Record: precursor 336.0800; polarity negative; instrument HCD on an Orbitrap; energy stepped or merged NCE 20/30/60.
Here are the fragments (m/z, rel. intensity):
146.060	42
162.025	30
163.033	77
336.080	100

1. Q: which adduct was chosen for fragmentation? [M-H]-
2. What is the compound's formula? C18H15N3O2S
3. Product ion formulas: 163.033 C8H7N2S-, 162.025 C8H6N2S-, 146.060 C9H8NO-
4. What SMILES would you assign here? Cc1ccc2nc(NC(=O)Cc3noc4ccc(C)cc34)sc2c1
